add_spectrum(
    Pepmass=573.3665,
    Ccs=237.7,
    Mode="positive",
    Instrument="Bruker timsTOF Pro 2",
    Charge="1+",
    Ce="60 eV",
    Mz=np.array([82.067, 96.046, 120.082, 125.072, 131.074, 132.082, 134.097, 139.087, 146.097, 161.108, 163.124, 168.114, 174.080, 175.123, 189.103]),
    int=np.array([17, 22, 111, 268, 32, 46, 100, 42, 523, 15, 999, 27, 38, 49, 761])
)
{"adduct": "[2M+H]+", "neutral_mass": "286.1794", "formula": "C16H22N4O", "fragments": "189.103 C11H13N2O+, 163.124 C10H15N2+, 146.097 C10H12N+", "smiles": "CN1CCN(C(=O)NC2C3CNCC32)Cc2ccccc21"}
